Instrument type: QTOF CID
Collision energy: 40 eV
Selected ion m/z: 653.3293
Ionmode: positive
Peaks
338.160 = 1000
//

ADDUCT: [2M+Na]+
FORMULA: C16H21N5O2
FRAGMENTS: 338.160 C16H21N5NaO2+
RDBE: 9
